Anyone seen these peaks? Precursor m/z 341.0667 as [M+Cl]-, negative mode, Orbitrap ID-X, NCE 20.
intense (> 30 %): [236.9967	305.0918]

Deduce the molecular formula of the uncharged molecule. C16H13F3N2O. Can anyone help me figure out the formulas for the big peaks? 305.0918 C16H12F3N2O-. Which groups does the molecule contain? amide, nitrile, benzene ring, trifluoromethyl, alkyne. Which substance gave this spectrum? 2-(1-cyanocyclopropyl)-N-{3-[4-(trifluoromethyl)phenyl]prop-2-yn-1-yl}acetamide. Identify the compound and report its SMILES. N#CC1(CC(=O)NCC#Cc2ccc(C(F)(F)F)cc2)CC1.
